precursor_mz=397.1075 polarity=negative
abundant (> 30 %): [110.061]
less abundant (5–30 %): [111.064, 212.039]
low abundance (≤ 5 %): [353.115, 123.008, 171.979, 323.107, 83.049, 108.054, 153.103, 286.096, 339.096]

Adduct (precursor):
[M-H]-
Top-ranked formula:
C17H22N2O7S
Q: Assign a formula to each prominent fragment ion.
353.115 C16H21N2O5S-, 212.039 C9H10NO3S-, 123.008 C6H3O3-, 110.061 C6H8NO-
In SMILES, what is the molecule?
COc1ccc(OC)c(S(=O)(=O)N2CCN(C(=O)C3(C(=O)O)CC3)CC2)c1
MS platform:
Bruker timsTOF Pro 2
Energy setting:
40 eV
CCS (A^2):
209.2
